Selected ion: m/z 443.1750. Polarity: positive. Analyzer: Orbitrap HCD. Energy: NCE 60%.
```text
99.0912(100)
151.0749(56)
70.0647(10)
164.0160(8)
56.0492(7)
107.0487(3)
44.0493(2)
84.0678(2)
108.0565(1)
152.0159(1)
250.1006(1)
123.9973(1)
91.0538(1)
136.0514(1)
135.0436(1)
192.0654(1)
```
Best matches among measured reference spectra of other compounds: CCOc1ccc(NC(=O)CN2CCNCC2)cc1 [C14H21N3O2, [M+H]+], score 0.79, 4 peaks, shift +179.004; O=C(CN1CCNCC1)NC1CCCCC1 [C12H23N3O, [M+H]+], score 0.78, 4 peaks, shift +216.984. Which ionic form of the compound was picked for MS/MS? [M+H]+. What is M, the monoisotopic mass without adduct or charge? 442.1675. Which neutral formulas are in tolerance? C22H26N4O4S (+0.6 ppm), C15H32ClN6O3PS (-1.2 ppm), C23H19FN8O (+2.6 ppm), C15H23FN10O3S (+4.0 ppm); 111 CHNOPSFCl formulas within 5 ppm. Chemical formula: C22H26N4O4S. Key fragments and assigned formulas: 164.0160 C8H6NOS+; 151.0749 C9H11O2+; 99.0912 C5H11N2+; 70.0647 C4H8N+; 56.0492 C3H6N+. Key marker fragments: 107.0487 = hydroxybenzyl. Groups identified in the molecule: methoxy; tertiary amine; urea; benzene ring; piperazine; furan; thiazole. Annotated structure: COc1ccc(CNC(=O)N2CCN(Cc3nc(-c4ccco4)cs3)CC2)cc1OC.
